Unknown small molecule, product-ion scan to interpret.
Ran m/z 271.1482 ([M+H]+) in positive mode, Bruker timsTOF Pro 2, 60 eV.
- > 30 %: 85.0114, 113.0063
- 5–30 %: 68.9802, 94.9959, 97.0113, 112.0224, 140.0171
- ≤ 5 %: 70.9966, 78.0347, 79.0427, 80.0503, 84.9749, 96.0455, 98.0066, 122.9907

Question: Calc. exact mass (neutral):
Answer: 270.1402
Question: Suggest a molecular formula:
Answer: C13H22N2O2S
Question: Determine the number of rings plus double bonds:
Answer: 4
Question: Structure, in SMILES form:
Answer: CC(C)C(NCc1cc(C(N)=O)cs1)C(C)(C)O
